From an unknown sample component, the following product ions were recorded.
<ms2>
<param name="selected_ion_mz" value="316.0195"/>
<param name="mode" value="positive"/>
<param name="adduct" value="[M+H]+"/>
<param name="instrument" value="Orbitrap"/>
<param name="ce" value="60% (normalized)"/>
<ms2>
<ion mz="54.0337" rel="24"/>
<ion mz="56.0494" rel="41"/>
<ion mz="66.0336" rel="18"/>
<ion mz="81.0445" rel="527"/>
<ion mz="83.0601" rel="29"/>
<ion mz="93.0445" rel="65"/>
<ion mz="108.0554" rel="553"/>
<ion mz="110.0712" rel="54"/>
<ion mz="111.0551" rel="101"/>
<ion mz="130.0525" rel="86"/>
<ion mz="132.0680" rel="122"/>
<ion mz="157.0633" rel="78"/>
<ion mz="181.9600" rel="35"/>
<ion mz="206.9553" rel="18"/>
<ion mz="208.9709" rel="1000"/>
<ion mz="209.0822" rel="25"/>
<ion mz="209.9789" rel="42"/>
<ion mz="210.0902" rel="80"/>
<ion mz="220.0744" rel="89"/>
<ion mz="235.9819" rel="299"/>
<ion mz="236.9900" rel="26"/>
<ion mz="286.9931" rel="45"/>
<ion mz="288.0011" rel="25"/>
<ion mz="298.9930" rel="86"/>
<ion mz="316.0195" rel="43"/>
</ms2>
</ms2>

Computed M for [M+H]+: 316.0195 - 1.0073 = 315.0122
The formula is C13H10BrN5 (+0.8 ppm, RDBE 11).
Identify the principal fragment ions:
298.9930 C13H8BrN4+, loss of ammonia (H3N)
235.9819 C9H7BrN3+, loss of C4H4N2
220.0744 C13H8N4+, loss of BrH3N
208.9709 C8H6BrN2+, loss of C5H5N3
157.0633 C9H7N3+, loss of C4H4BrN2
130.0525 C8H6N2+, loss of C5H5BrN3
108.0554 C5H6N3+, loss of C8H5BrN2
93.0445 C5H5N2+, loss of C8H6BrN3
81.0445 C4H5N2+, loss of C9H6BrN3
Observed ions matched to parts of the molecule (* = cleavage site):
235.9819 *CNc1ncnc2ccc(Br)cc12
208.9709 *c1ncnc2ccc(Br)cc12
157.0633 *CNc1ncnc2ccc(*)cc12
130.0525 *c1ccc2ncnc(*)c2c1
Best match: Brc1ccc2ncnc(NCc3ncccn3)c2c1 [C13H10BrN5]
